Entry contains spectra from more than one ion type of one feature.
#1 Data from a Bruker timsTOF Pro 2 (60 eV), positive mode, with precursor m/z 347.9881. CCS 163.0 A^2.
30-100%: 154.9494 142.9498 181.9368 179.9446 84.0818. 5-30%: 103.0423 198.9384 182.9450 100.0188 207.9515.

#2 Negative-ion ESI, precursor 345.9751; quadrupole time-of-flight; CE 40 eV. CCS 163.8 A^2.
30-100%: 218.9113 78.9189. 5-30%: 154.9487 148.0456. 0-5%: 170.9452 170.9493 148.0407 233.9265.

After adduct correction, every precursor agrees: 346.9808 from 347.9881 as [M+H]+; 346.9824 from 345.9751 as [M-H]-.
Elemental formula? C12H14BrNO4S
Fragment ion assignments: from the [M+H]+ precursor, 198.9384 C7H4BrO2+, 181.9368 C7H3BrO+, 154.9494 C6H4Br+, 84.0818 C5H10N+
Please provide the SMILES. CC1CCN(S(=O)(=O)c2cc(Br)ccc2C(=O)O)C1
